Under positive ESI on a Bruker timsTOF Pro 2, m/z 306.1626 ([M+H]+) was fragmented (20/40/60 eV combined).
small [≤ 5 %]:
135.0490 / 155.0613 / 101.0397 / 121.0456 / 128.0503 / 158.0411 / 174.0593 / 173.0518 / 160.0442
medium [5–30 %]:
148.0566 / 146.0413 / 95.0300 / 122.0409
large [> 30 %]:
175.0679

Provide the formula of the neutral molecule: C16H20FN3O2. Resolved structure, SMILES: OC1(CNCc2cnn(-c3ccc(F)cc3)c2)CCOCC1.
